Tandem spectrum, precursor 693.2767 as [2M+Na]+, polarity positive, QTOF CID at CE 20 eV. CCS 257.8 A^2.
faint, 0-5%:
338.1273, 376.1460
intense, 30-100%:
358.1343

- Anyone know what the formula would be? C17H19F2N3O2
